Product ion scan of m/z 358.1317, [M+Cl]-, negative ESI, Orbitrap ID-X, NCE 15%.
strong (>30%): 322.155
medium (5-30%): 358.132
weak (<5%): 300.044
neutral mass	323.1634
candidate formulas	C14H21F4N3O (+0.7 ppm), C16H25ClF3N (-1.4 ppm), C11H22F5N3O2 (-2.8 ppm), C19H21N3O2 (-3.3 ppm), C10H23FN7O2P (-3.7 ppm); 15 CHNOPSFCl formulas within 5 ppm
formula	C19H21N3O2
precursor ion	C19H21ClN3O2-
fragments	322.155 C19H20N3O2-
groups	amide; benzene ring; pyridine
smiles	O=C(Nc1cccc(C(=O)NC2CCCCC2)c1)c1cccnc1
